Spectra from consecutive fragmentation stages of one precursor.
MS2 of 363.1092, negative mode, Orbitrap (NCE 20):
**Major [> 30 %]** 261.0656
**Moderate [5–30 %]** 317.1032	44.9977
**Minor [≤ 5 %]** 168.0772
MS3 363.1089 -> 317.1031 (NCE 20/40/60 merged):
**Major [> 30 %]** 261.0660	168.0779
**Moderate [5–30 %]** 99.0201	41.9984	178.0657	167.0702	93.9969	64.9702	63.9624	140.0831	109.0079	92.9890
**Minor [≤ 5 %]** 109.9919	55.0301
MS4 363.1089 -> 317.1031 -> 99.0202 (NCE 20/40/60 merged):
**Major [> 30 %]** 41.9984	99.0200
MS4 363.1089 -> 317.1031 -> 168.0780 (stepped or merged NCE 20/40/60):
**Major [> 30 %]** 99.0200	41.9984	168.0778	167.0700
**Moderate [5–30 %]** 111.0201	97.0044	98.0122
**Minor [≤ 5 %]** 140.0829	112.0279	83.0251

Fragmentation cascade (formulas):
C11H19N6O6S- -(CH2O2)-> C10H17N6O4S- -(C3H7N3O2S)-> C7H10N3O2-
Question: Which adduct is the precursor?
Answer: [M+HCOO]-
Question: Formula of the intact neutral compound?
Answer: C10H18N6O4S
Question: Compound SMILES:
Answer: CNS(=O)(=O)N1CCN(C(=O)Cn2ncn(C)c2=O)CC1
